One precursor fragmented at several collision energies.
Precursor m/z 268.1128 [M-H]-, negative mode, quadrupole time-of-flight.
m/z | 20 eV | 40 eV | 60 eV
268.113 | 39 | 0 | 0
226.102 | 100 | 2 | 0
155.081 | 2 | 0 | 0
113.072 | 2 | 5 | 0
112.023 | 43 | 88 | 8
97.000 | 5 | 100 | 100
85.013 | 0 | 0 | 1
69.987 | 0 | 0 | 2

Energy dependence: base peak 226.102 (C10H16N3OS-) at low CE -> 97.000 (C4H3NS-) at high CE.
Chemical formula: C12H19N3O2S
Q: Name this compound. 2-acetamido-N-[1-(4-ethyl-1,3-thiazol-2-yl)ethyl]propanamide
Give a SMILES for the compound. CCc1csc(C(C)NC(=O)C(C)NC(C)=O)n1
